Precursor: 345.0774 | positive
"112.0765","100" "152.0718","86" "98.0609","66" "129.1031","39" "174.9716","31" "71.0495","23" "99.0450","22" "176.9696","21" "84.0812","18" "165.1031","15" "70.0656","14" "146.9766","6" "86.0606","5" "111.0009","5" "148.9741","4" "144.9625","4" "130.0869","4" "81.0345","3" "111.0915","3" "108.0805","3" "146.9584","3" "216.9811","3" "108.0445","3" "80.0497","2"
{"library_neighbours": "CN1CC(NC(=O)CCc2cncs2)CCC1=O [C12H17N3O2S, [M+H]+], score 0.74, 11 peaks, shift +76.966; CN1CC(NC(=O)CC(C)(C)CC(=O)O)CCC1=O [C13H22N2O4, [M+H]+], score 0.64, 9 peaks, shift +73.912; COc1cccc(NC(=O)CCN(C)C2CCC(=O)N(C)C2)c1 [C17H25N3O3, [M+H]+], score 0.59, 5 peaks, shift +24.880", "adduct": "[M+H]+", "formula": "C15H18Cl2N2O3", "fragments": "174.9716 C7H5Cl2O+, 152.0718 C8H10NO2+, 129.1031 C6H13N2O+, 112.0765 C6H10NO+, 99.0450 C5H7O2+, 98.0609 C5H8NO+, 84.0812 C5H10N+, 71.0495 C4H7O+", "smiles": "CN1CC(NC(=O)CCOc2cc(Cl)cc(Cl)c2)CCC1=O", "instrument": "Bruker timsTOF Pro 2", "collision_energy": "40 eV", "ccs": "170.9"}
